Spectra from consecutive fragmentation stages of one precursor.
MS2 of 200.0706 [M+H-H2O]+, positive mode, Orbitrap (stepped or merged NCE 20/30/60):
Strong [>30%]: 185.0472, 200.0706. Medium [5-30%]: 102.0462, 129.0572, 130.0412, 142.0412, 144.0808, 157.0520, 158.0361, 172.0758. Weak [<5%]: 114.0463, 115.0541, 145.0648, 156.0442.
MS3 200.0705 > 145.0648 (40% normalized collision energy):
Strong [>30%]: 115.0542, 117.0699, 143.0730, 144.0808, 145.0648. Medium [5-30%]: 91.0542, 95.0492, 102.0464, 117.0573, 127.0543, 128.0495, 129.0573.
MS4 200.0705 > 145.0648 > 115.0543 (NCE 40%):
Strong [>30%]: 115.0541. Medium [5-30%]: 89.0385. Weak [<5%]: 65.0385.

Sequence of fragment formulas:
C12H10NO2+ -(C2HNO)-> C10H9O+ -(CH2O)-> C9H7+
1. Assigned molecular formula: C12H11NO3
2. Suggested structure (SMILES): COc1ccccc1-c1c[nH]cc1C(=O)O
3. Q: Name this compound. 4-(2-methoxyphenyl)-1H-pyrrole-3-carboxylic acid
